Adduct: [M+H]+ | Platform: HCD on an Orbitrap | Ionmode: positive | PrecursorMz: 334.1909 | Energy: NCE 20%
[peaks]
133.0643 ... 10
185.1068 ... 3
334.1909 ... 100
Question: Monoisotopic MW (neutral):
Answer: 333.1841
Question: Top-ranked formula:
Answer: C21H23N3O
Question: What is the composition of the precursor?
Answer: C21H24N3O+
Question: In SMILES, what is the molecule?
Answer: Cc1ccc(C(=O)N2CCCC(c3nc4ccccc4[nH]3)C2)cc1C
Question: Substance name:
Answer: 2-[1-(3,4-dimethylbenzoyl)piperidin-3-yl]-1H-1,3-benzodiazole
